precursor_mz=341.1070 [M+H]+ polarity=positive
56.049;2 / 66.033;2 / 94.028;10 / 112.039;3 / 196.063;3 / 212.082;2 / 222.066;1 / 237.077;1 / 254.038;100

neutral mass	340.0994
formula	C17H16N4O2S
precursor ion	C17H17N4O2S+
fragments	254.038 C13H8N3OS+
smiles	CCCC(=O)NC(=S)Nc1cccc(-c2nc3ncccc3o2)c1
instrument	Orbitrap ID-X
collision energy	NCE 60
